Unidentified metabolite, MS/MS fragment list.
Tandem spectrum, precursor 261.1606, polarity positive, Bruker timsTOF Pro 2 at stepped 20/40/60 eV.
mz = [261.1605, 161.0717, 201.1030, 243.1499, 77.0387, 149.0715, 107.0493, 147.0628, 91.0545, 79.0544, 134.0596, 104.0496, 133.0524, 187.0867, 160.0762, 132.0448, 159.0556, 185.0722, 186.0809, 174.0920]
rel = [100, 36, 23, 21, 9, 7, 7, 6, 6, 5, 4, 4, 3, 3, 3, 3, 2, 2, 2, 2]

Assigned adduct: [M+H]+. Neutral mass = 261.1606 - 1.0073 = 260.1533 Da.
Candidates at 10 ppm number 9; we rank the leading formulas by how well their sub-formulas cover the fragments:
C15H20N2O2 +3.3 ppm, 93%
C8H17FN8O +9.2 ppm, 71%
C10H21ClN6 +6.5 ppm, 64%
C12H21FN2O3 -1.1 ppm, 19%
C10H20F4N2O +8.3 ppm, 16%
Fragment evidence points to C15H20N2O2; deviation +3.3 ppm, 7 rings plus double bonds.
Annotated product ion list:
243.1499 C15H19N2O+, loss of water (H2O)
201.1030 C12H13N2O+, loss of C3H8O
161.0717 C9H9N2O+, loss of C6H12O
149.0715 C8H9N2O+, loss of C7H12O
91.0545 C7H7+, loss of C8H14N2O2
79.0544 C6H7+, loss of C9H14N2O2
77.0387 C6H5+, loss of C9H16N2O2; phenyl
Likely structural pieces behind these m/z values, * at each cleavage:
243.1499 *C1C(C)CN(c2nc3cc(C)ccc3o2)CC1C
149.0715 *N(*)c1nc2cc(C)ccc2o1
The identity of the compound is Cc1ccc2oc(N3CC(C)C(O)C(C)C3)nc2c1, formula C15H20N2O2.
